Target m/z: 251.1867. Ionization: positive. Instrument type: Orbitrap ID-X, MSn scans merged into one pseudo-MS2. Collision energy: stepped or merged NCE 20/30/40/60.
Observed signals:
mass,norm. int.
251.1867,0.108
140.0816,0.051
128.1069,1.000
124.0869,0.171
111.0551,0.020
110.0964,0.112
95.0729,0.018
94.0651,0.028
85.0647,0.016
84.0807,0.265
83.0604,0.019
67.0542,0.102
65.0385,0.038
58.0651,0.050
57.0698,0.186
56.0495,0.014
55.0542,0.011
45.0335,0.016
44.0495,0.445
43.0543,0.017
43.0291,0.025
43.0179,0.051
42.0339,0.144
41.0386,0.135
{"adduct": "[M+H]+", "formula": "C13H22N4O", "groups": "alcohol, tertiary amine, piperidine", "smiles": "CC1CN(Cc2nnc(C3CC3)n2C)CCC1O"}
